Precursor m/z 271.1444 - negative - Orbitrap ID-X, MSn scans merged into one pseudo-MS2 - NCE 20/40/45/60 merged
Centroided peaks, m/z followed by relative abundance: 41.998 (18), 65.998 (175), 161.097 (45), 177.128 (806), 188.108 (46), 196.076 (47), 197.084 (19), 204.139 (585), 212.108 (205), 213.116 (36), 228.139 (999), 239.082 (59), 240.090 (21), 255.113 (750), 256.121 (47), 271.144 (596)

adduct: [M-H]-
candidate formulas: C13H24ClF3 (-0.7 ppm), C16H20N2O2 (-2.9 ppm), C7H22FN6O2P (-3.4 ppm); 7 CHNOPSFCl formulas within 5 ppm
formula: C16H20N2O2
fragments: 255.113 C15H15N2O2-, 228.139 C15H18NO-, 212.108 C14H14NO-, 204.139 C13H18NO-, 177.128 C12H17O-
neutral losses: CHNO (isocyanic acid) to 228.139
groups: amide; phenol; nitrile; benzene ring
smiles: CC(C)c1cc(C=C(C#N)C(N)=O)cc(C(C)C)c1O
